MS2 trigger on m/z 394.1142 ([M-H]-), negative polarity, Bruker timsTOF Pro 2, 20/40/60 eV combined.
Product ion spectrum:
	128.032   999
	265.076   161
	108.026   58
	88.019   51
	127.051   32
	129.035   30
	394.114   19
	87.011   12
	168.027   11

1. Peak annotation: 265.076 C13H14ClN2O2-; 128.032 C6H4F2N-; 127.051 C5H7N2O2-; 108.026 C6H3FN-; 88.019 C6H2N-
2. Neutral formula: C19H20ClF2N3O2
3. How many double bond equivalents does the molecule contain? 10
4. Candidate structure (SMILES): CN(CC(=O)NCCc1ccc(Cl)cc1)CC(=O)Nc1cc(F)cc(F)c1
